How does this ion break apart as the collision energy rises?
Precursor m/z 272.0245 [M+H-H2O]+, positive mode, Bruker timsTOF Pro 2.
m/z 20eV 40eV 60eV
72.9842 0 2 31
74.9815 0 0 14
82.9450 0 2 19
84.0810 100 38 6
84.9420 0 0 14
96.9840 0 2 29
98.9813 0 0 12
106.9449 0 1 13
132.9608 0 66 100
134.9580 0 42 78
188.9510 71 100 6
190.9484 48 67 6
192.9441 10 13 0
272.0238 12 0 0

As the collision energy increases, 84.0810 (C5H10N+) gives way to 132.9608 (C5H3Cl2+) as the dominant ion.
FRAGMENTS	188.9510 C7H3Cl2O2+, 132.9608 C5H3Cl2+, 96.9840 C5H2Cl+, 84.0810 C5H10N+
FORMULA	C12H13Cl2NO3
SMILES	CC(O)C1(NC(=O)c2cc(Cl)cc(Cl)c2O)CC1
